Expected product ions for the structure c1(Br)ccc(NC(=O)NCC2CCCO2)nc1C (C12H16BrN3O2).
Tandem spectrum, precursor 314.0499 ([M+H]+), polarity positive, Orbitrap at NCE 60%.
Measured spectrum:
67.054	23 (C5H7+)
85.065	25 (C5H9O+)
108.068	19 (C6H8N2+)
142.949	33
169.960	38 (C6H5BrN+)
186.986	89 (C6H8BrN2+)
187.971	100
212.966	54 (C7H6BrN2O+)
